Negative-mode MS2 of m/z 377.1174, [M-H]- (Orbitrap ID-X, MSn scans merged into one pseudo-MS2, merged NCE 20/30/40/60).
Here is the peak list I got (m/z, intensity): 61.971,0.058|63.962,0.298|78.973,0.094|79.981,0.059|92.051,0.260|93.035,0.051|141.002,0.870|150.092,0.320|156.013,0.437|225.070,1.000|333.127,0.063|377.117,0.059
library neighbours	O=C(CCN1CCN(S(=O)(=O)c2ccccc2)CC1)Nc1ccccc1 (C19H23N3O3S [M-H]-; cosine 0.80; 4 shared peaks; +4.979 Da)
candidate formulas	C18H22N2O5S (-0.7 ppm), C15H26ClF3O3S (+0.9 ppm), C17H28FO2PS2 (-1.5 ppm), C19H15FN6O2 (+1.7 ppm), C24H17F3O (+4.0 ppm); 66 CHNOPSFCl formulas within 5 ppm
formula	C18H22N2O5S
fragments	333.127 C17H21N2O3S-; 225.070 C10H13N2O2S-; 156.013 C6H6NO2S-; 150.092 C9H12NO-; 141.002 C6H5O2S-; 92.051 C6H6N-; 78.973 HNO2S-; 63.962 O2S-
smiles	CC1=C(C(=O)N2CCN(S(=O)(=O)c3ccc(C(=O)O)cc3)CC2)CCC1
